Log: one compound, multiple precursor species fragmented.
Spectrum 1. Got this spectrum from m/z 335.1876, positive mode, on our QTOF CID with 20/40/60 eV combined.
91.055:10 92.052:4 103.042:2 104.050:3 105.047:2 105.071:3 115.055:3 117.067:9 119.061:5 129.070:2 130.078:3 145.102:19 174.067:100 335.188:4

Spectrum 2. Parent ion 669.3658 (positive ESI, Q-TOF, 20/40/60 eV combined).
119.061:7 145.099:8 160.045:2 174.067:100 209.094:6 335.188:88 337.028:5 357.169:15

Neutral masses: 334.1803 from 335.1876 as [M+H]+, 334.1793 from 669.3658 as [2M+H]+.
{"formula": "C20H22N4O", "fragments": "from the [M+H]+ precursor, 174.067 C9H8N3O+, 145.102 C11H13+, 105.071 C8H9+, 92.052 C6H6N+, 91.055 C7H7+", "smiles": "Cn1ncc(C(=O)NCC2(Cc3ccccc3)CC2)c1-n1cccc1"}
